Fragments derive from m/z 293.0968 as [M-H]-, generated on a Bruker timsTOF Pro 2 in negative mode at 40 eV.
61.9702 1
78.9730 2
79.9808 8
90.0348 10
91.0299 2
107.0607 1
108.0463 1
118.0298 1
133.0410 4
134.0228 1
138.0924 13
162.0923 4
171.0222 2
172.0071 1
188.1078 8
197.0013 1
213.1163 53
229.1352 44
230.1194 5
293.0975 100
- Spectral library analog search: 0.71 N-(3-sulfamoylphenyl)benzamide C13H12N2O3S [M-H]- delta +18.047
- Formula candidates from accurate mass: C14H18N2O3S (+0.9 ppm), C22H14O (-1.3 ppm), C13H21Cl2FN2 (-8.5 ppm); 38 CHNOPSFCl formulas within 10 ppm
- Formula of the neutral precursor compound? C14H18N2O3S
- Assign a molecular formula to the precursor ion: C14H17N2O3S-
- Product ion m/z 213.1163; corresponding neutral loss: H2NO2S
- Rings/DBs: 7
- Functional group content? amide; sulfonamide; benzene ring
- Deduced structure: NS(=O)(=O)c1cccc(NC(=O)C23CCC(CC2)C3)c1
